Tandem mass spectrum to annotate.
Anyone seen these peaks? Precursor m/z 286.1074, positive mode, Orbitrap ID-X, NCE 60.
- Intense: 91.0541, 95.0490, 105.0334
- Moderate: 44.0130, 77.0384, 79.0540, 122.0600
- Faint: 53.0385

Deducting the [M+H]+ adduct from the precursor gives 286.1074 - 1.0073 = 285.1001 Da.
Exam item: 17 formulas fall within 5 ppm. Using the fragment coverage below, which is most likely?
C16H15NO4 +0.1 ppm, 100%
C9H15N7O2S -2.4 ppm, 100%
C11H16ClN5O2 +3.1 ppm, 100%
C10H16N5O3P +3.7 ppm, 100%
C13H16FNO5 -4.0 ppm, 100%
Parsimony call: C16H15NO4 (+0.1 ppm, RDBE 10) beats C9H15N7O2S, which covers the fragments equally but needs more heteroatom kinds.
Explained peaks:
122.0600 C7H8NO+, loss of C9H8O3
105.0334 C7H5O+, loss of C9H11NO3; benzoyl
91.0541 C7H7+, loss of C9H9NO4; benzyl/tropylium
79.0540 C6H7+, loss of C10H9NO4
77.0384 C6H5+, loss of C10H11NO4; phenyl
Our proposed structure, O=C(NC(c1ccccc1)C(O)C(=O)O)c1ccccc1, matches the formula C16H15NO4.
Structural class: Benzene and substituted derivatives / Benzoic acids and derivatives
